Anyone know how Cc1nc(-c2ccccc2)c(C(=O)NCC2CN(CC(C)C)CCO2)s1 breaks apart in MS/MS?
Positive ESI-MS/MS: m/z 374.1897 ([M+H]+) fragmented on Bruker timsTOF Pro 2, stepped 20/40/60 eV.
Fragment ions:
89.0388 [11%], 133.0111 [91%], 135.0080 [5%], 156.1387 [6%], 161.0061 [4%], 174.0377 [10%], 202.0328 [100%], 204.0310 [6%], 374.1908 [80%]
